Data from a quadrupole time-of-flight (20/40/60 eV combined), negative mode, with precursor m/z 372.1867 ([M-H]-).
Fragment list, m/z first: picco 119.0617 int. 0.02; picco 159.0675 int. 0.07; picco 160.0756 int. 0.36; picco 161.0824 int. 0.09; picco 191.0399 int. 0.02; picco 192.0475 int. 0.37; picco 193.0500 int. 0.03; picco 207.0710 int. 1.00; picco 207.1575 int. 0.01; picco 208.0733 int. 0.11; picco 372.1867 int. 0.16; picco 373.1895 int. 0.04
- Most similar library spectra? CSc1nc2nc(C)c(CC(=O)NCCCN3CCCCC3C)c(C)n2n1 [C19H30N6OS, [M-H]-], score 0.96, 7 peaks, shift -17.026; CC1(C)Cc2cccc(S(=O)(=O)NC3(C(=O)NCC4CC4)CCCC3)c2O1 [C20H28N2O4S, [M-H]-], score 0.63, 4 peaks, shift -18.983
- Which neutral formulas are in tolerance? C19H27N5OS (+0.9 ppm), C16H28FN5O2S (-2.1 ppm), C14H27F4N5S (+4.4 ppm), C15H29F2NO7 (+7.4 ppm); 50 CHNOPSFCl formulas within 10 ppm
- Molecular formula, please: C19H27N5OS
- What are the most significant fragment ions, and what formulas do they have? 207.0710 C9H11N4S-; 159.0675 C8H7N4-
- Any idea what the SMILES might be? CSc1nc2nc(C)c(CC(=O)NC(C)C3CC4CCC3C4)c(C)n2n1
